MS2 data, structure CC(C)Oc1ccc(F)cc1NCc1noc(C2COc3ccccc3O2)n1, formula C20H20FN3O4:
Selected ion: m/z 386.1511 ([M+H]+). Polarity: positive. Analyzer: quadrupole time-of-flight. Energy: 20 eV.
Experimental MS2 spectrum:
{"peak_list": [[135.045,7],[140.052,57],[165.047,14],[182.098,100],[207.084,3],[324.100,5],[326.095,11],[327.102,13],[343.097,6],[344.106,39],[386.153,9]]}
Ion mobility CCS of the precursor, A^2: 187.9
